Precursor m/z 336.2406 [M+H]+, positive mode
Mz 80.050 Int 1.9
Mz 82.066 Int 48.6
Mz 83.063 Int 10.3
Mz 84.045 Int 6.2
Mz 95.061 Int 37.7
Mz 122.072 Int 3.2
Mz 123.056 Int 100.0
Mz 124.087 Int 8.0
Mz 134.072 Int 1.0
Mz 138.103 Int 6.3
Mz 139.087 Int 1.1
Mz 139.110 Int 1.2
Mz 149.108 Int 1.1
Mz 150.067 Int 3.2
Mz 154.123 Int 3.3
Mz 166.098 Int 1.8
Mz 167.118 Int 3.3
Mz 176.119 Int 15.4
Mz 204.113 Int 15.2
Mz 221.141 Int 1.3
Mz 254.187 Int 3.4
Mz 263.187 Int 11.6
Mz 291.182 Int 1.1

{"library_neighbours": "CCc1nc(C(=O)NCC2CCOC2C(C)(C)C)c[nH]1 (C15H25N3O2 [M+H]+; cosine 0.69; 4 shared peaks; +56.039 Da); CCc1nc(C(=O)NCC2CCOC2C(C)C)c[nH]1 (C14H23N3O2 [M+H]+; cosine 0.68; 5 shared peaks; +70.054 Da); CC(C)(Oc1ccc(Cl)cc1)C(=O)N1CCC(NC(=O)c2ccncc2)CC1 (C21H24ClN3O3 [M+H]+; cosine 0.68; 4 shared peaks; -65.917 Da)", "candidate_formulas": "C16H34ClN3O2 (-1.9 ppm), C17H29N5O2 (+3.6 ppm), C17H37NOS2 (+5.0 ppm), C12H30ClN9 (+6.1 ppm); 10 CHNOPSFCl formulas within 10 ppm", "formula": "C17H29N5O2", "rdbe": "6", "groups": "amide; tertiary amine; piperidine; imidazole", "smiles": "Cn1cncc1C(C(=O)N1CCC(NC(=O)C(C)C)CC1)N(C)C", "name": "N-{1-[2-(dimethylamino)-2-(1-methyl-1H-imidazol-5-yl)acetyl]piperidin-4-yl}-2-methylpropanamide", "instrument": "Bruker timsTOF Pro 2", "collision_energy": "40 eV", "ccs": "182.1"}
